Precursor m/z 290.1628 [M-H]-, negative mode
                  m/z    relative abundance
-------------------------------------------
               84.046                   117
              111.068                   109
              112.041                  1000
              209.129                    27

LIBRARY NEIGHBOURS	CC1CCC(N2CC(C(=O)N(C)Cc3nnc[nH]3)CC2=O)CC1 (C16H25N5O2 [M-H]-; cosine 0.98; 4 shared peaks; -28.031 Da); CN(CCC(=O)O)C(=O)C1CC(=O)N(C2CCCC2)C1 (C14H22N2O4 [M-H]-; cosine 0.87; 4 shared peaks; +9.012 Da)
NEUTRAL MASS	291.1695
FORMULA	C14H21N5O2
FRAGMENTS	112.041 C5H6NO2-; 111.068 C4H7N4-; 84.046 C4H6NO-
SMILES	CN(Cc1nnc[nH]1)C(=O)C1CC(=O)N(C2CCCC2)C1
NAME	1-cyclopentyl-N-methyl-5-oxo-N-[(4H-1,2,4-triazol-3-yl)methyl]pyrrolidine-3-carboxamide
INSTRUMENT	Bruker timsTOF Pro 2
COLLISION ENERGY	40 eV
CCS	169.4
